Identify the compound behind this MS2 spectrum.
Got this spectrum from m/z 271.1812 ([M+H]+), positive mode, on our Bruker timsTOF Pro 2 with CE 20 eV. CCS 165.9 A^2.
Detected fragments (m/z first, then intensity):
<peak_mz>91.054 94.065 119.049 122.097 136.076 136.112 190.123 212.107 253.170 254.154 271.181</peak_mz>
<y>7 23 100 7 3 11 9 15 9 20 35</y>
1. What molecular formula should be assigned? C17H22N2O
2. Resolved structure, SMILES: Cc1cccc(C(=O)NC(C)CCc2cccn2C)c1
